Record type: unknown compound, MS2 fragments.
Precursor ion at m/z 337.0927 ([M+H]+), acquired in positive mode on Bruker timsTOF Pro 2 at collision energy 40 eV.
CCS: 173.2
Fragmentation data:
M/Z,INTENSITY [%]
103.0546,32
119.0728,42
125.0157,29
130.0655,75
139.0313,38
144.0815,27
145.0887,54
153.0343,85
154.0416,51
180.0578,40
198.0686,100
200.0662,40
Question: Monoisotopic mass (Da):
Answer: 336.0852
Question: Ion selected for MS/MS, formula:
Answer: C14H17ClF3N2O2+
Question: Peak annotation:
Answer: 180.0578 C10H11ClN+; 154.0416 C8H9ClN+; 145.0887 C10H11N+; 130.0655 C9H8N+; 119.0728 C8H9N+; 103.0546 C8H7+
Question: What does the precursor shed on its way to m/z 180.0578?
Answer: C4H6F3NO2
Question: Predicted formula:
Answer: C14H16ClF3N2O2
Question: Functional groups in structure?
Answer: urea, benzene ring, morpholine, trifluoromethyl, aryl chloride
Question: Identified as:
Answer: (2S)-2-(4-chlorophenyl)-N-[(2S)-1,1,1-trifluoropropan-2-yl]morpholine-4-carboxamide
Question: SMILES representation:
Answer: CC(NC(=O)N1CCOC(c2ccc(Cl)cc2)C1)C(F)(F)F
